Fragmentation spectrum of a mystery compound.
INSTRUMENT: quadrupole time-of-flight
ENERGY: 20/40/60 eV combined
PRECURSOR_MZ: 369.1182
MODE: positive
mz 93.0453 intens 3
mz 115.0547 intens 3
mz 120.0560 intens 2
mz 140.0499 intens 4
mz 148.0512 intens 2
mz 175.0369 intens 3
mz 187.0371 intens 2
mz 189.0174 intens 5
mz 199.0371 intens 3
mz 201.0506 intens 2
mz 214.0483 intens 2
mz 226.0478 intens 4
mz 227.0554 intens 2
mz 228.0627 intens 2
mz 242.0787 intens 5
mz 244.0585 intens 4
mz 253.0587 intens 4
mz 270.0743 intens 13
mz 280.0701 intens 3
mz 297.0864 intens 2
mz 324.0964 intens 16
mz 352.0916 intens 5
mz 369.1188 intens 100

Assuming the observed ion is [M+H]+, M is 369.1182 - 1.0073 = 368.1109 Da.
Of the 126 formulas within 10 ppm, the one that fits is C16H15F3N4O3 (+3.5 ppm, RDBE 10).
Assign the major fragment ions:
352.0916 C16H13F3N3O3+, loss of ammonia (H3N)
324.0964 C15H13F3N3O2+, loss of formamide (or NH3 + CO) (CH3NO)
244.0585 C11H9F3NO2+, loss of C5H7N3O
226.0478 C11H7F3NO+, loss of C5H9N3O2
189.0174 C8H4F3O2+, loss of C8H12N4O
Assigned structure NC(=O)c1cnc(N2CCOC(c3cccc(OC(F)(F)F)c3)C2)cn1; molecular formula C16H15F3N4O3.
